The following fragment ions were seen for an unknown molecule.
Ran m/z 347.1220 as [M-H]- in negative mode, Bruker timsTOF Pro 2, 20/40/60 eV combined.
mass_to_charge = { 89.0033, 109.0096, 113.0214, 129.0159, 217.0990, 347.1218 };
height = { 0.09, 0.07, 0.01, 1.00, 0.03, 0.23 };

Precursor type [M-H]-; M(neutral) = 347.1220 + 1.0073 = 348.1293 Da.
84 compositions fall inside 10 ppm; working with C18H18F2N2O3 (+2.1 ppm; RDBE 10).
Explaining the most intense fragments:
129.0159 C6H3F2O-, loss of C12H14N2O2
109.0096 C6H2FO-, loss of C12H15FN2O2
89.0033 C6HO-, loss of C12H16F2N2O2
Proposed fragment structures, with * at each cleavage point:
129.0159 *Oc1ccc(F)cc1F
So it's O=C(O)c1cccnc1CN1CCC(Oc2ccc(F)cc2F)CC1, which fits C18H18F2N2O3.
